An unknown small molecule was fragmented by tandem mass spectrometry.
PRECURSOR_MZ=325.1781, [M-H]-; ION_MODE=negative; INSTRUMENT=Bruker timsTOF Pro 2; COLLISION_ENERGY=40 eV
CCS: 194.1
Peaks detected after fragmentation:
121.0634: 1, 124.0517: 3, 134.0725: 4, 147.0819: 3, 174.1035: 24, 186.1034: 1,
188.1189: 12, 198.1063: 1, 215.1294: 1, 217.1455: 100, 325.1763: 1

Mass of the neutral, [M-H]- basis: 325.1781 + 1.0073 = 326.1854 Da
Formula: C17H22N6O, -0.4 ppm, RDBE 10 (one of 32 candidates at 10 ppm).
Observed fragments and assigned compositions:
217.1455 C12H17N4-, loss of C5H4N2O
188.1189 C11H14N3-, loss of C6H7N3O
174.1035 C10H12N3-, loss of C7H9N3O
134.0725 C7H8N3-, loss of C10H13N3O
Explained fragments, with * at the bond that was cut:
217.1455 *N1CC(c2nc(C3CC3)n[nH]2)C(C2CC2)C1
174.1035 *C(c1nc(C2CC2)n[nH]1)C(*)C1CC1
134.0725 *CC(*)c1nc(C2CC2)n[nH]1
The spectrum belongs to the C17H22N6O compound N1(C(=O)c2cc(C)n[nH]2)CC(c2nc(C3CC3)n[nH]2)C(C2CC2)C1.
